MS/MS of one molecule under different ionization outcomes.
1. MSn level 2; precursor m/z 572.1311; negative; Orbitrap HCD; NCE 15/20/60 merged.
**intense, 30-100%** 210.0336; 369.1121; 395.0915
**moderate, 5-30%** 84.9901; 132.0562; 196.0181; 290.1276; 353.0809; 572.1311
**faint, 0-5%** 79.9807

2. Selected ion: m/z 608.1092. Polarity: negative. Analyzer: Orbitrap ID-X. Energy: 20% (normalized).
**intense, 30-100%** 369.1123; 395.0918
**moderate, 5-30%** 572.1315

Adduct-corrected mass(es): 573.1384 from 572.1311 as [M-H]-; 573.1398 from 608.1092 as [M+Cl]-.
Question: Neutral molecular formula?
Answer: C25H22F3N7O4S
Question: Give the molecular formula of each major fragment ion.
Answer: from the [M+Cl]- precursor, 572.1315 C25H21F3N7O4S-
Question: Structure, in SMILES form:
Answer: c1(Nc2cccc(S(N)(=O)=O)c2)nccc(N(C)c2ccc(NC(=O)Nc3ccc(OC(F)(F)F)cc3)cc2)n1
